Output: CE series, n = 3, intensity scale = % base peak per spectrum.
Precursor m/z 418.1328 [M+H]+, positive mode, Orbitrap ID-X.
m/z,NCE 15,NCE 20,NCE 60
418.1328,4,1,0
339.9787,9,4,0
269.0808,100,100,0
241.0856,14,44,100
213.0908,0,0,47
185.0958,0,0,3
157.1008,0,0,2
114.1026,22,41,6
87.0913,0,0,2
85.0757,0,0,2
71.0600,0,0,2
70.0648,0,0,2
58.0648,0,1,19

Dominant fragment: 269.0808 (C16H13O4+) at low energy, 241.0856 (C15H13O3+) at high energy.
Determine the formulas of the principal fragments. 269.0808 C16H13O4+, 241.0856 C15H13O3+, 213.0908 C14H13O2+, 58.0648 C3H8N+. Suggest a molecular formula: C21H23NO6S. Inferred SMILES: Cc1coc2c1c(C)cc1oc(=O)c(CC(=O)NC3(C)CCS(=O)(=O)C3)c(C)c12.
